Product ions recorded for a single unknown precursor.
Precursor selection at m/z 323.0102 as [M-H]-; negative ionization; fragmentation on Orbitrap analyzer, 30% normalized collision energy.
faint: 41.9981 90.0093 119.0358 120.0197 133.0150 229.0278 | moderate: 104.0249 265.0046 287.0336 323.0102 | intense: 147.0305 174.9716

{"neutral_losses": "ClH (hydrogen chloride) to 287.0336", "formula": "C13H10Cl2N4O2", "smiles": "c1(Cl)cc(Cl)cc(C)c1OCC(=O)Nc1[nH]ncc1C#N"}
